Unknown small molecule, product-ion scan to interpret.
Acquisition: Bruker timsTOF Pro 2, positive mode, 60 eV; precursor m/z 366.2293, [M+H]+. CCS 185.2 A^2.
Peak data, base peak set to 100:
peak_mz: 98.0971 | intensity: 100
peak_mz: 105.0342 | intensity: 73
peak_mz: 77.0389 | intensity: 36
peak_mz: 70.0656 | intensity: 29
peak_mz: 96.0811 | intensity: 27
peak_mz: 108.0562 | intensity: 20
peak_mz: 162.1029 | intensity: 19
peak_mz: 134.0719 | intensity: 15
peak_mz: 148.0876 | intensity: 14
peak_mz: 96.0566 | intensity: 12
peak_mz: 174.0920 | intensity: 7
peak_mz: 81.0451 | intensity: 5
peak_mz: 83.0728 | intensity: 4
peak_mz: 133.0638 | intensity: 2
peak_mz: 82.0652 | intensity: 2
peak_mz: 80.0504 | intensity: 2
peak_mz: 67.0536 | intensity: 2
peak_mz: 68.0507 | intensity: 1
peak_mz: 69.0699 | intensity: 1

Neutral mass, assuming [M+H]+: 366.2293 - 1.0073 = 365.2220 Da.
Elemental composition C21H27N5O (+1.3 ppm, RDBE 11), picked from 24 formulas within 10 ppm.
Fragment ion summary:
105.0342 C7H5O+, loss of C14H23N5; benzoyl
98.0971 C6H12N+, loss of C15H16N4O
96.0811 C6H10N+, loss of C15H18N4O
77.0389 C6H5+, loss of C15H23N5O; phenyl
70.0656 C4H8N+, loss of C17H20N4O; pyrrolinium (proline/pyrrolidine immonium)
Here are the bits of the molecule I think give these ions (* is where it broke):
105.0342 *C(=O)c1ccccc1
98.0971 *CN1CCC(*)CC1
96.0811 *CN1CCC(*)CC1
77.0389 *c1ccccc1
The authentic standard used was N-{1-[(1-benzoylpyrrolidin-3-yl)methyl]piperidin-4-yl}pyridazin-3-amine, C21H27N5O, SMILES O=C(c1ccccc1)N1CCC(CN2CCC(Nc3cccnn3)CC2)C1.
